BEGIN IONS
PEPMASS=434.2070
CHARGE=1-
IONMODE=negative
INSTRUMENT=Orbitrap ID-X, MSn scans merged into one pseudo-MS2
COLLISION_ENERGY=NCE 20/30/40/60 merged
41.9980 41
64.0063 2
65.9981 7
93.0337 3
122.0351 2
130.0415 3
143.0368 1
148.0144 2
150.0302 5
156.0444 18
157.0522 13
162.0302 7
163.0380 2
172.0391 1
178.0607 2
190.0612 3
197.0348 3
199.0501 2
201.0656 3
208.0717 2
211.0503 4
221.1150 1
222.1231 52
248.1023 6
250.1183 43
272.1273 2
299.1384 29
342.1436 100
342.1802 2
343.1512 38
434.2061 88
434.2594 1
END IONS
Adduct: [M-H]-
Neutral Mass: 435.2158
Formula: C25H29N3O4
Diagnostic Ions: 41.9980 = cyanate
Smiles: CC(C)OCCCN1CC2=C(C1=O)C(c1ccc(OCc3ccccc3)cc1)NC(=O)N2
